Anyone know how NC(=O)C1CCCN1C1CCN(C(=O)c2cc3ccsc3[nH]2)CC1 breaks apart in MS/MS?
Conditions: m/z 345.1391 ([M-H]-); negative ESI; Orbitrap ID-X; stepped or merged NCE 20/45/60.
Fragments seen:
strong (>30%): 345.1389 [C17H21N4O2S-]
medium (5-30%): 41.9981 [CNO-] 122.0064 [C6H4NS-] 165.0120 [C7H5N2OS-] 177.0120 [C8H5N2OS-] 231.0589 [C12H11N2OS-] 233.0747 [C12H13N2OS-] 300.1167 [C16H18N3OS-] 302.1326 [C16H20N3OS-]
weak (<5%): 272.0855 [C14H14N3OS-] 274.1010 [C14H16N3OS-]
